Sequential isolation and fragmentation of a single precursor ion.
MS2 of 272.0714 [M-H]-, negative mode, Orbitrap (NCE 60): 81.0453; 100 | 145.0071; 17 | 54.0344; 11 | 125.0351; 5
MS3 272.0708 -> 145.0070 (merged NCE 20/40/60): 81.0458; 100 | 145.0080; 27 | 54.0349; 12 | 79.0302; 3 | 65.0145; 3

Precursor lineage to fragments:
C10H14N3O4S- -(C6H9NO2)-> C4H5N2O2S-
Which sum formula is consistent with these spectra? C10H15N3O4S. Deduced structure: Cn1cc(S(=O)(=O)N(CC(=O)O)CC2CC2)cn1.
